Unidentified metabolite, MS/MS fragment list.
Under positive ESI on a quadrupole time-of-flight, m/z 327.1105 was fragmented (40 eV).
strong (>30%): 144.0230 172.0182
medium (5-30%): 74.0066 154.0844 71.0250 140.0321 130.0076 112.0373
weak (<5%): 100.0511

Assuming [M+H]+, what neutral mass results? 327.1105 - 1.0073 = 326.1032 Da.
For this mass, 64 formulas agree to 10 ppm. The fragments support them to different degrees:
C14H11FN8O -2.3 ppm, 89%
C11H17F3N4O2S +2.4 ppm, 100%
C8H19ClN8O2S -2.4 ppm, 97%
Formula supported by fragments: C11H17F3N4O2S, +2.4 ppm, RDBE 4.
The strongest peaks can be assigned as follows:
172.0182 C5H6N3O2S+, loss of C6H12F3N
154.0844 C6H11F3N+, loss of C5H7N3O2S
144.0230 C4H6N3OS+, loss of C7H12F3NO
140.0321 C4H5F3NO+, loss of C7H13N3OS
112.0373 C3H5F3N+, loss of C8H13N3O2S
Putative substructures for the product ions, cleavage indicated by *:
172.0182 *C(=O)CSc1n[nH]c(=O)n1C
154.0844 *N(CC(C)C)CC(F)(F)F
144.0230 *CSc1n[nH]c(=O)n1C
112.0373 *CN(*)CC(F)(F)F
Everything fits CC(C)CN(CC(F)(F)F)C(=O)CSc1n[nH]c(=O)n1C, a C11H17F3N4O2S molecule.
